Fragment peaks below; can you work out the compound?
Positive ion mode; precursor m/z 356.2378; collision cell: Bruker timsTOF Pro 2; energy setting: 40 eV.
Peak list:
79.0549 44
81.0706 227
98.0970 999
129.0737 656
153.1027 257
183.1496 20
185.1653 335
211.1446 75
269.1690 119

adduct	[M+H]+
formula	C18H33N3O2S
smiles	CSCC1(CCNC(=O)N2CCCCC2CN2CCOCC2)CC1
